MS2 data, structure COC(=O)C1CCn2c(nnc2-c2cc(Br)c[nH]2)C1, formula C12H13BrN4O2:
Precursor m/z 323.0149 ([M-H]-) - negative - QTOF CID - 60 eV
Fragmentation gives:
78.920 = 85% = Br-
91.031 = 3% = C5H3N2-
168.940 = 100%
236.978 = 12% = C8H6BrN4-
262.994 = 9% = C10H8BrN4-
264.974 = 14% = C9H6BrN4O-
290.989 = 3% = C11H8BrN4O-
Collision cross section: 168.8
